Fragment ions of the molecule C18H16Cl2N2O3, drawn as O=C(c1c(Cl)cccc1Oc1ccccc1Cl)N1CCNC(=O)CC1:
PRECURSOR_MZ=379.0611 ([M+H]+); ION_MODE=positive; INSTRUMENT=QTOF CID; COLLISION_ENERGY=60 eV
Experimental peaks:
peak_mz	Abundance %	assignment
138.0467	3
173.0157	100	C11H6Cl+
201.0110	7	C12H6ClO+
202.0184	14
229.0075	11
230.0131	11
264.9823	15	C13H7Cl2O2+
